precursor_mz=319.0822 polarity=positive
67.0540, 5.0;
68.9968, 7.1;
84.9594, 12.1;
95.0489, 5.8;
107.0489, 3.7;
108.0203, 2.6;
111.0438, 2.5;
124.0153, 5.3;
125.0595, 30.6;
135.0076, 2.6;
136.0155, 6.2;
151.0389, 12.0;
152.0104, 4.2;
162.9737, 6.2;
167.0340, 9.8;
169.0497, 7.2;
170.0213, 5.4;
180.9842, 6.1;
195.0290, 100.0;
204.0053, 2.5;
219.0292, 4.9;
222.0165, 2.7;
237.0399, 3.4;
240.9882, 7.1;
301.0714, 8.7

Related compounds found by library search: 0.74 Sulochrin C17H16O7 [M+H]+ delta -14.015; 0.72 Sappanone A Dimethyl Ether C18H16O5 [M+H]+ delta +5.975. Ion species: [M+H]+. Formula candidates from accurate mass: C8H20FN4O2PS2 (0.0 ppm), C16H18Cl2F2 (-1.4 ppm), C16H14O7 (+3.1 ppm), C11H21Cl2FN2OS (+4.3 ppm); 41 CHNOPSFCl formulas within 5 ppm. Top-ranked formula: C16H14O7. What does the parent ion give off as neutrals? H2O (water) to 301.0714. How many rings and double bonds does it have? 10. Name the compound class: Benzene and substituted derivatives / Benzophenones. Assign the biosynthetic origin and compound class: Polyketides; Aromatic polyketides; Benzophenones. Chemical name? methyl 2-(2,6-dihydroxy-4-methylbenzoyl)-3,5-dihydroxybenzoate. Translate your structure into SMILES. COC(=O)c1cc(O)cc(O)c1C(=O)c1c(O)cc(C)cc1O. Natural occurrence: Aspergillus wentii. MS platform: Orbitrap ID-X. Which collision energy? merged NCE 15/20/60.
